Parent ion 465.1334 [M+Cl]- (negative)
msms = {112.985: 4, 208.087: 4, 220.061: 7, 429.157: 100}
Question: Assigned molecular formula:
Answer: C24H22N4O4
Question: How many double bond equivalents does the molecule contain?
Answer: 16
Question: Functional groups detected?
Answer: amide, methoxy, benzene ring, imidazole
Question: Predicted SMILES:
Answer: n1(-c2ccc(NC(=O)CNC(=O)c3ccc(OC)c(OC)c3)cc2)cnc2ccccc21
Question: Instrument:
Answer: Orbitrap ID-X
Question: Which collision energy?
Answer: NCE 20%
